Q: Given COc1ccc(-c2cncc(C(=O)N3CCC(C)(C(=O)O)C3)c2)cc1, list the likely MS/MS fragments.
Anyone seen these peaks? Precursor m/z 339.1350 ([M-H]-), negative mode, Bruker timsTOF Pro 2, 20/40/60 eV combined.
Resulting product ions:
large [over 30%] | 169.0530, 184.0764, 295.1444, 339.1350
medium [5 to 30%] | 141.0338, 142.0414
small [up to 5%] | 154.0660, 168.0452
CCS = 201.7
